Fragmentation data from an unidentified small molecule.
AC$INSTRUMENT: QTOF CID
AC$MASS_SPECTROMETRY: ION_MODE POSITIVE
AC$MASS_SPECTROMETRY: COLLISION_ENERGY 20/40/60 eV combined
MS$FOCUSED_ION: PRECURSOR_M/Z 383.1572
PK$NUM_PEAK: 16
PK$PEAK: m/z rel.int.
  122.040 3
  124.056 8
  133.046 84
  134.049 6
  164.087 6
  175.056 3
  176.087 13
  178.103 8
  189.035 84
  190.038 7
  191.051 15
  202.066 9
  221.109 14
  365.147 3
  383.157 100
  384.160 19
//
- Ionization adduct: [M+H]+
- Formula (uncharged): C22H20F2N2O2
- Present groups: amide; aniline nitrogen; benzene ring; pyrrolidine; furan; aryl fluoride
- Structure, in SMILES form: O=C(NCC1CCN(c2ccc(F)cc2)C1)c1ccc(-c2ccccc2F)o1
